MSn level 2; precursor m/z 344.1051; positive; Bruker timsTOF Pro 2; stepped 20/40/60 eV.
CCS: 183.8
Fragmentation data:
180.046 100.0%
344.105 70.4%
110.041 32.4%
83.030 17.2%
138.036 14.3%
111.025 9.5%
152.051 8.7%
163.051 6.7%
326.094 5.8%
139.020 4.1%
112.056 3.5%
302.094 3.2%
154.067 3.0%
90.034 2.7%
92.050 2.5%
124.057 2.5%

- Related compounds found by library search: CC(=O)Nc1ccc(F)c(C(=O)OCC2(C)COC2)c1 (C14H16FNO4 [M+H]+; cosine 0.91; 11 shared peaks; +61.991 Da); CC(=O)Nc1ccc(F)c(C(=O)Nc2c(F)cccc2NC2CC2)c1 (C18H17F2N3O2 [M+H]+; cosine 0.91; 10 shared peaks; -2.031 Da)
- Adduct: [M+H]+
- Mass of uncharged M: 343.0968
- Formula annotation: C17H14FN3O4
- Assign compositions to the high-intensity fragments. 326.094 C17H13FN3O3+; 302.094 C15H13FN3O3+; 180.046 C9H7FNO2+; 154.067 C8H9FNO+; 152.051 C8H7FNO+; 138.036 C7H5FNO+; 112.056 C6H7FN+; 110.041 C6H5FN+
- What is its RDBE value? 12
- Which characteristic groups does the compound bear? amide, benzene ring, aryl fluoride
- Can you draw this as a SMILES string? CC(=O)Nc1ccc(F)c(C(=O)Nc2ccc3c(c2)oc(=O)n3C)c1
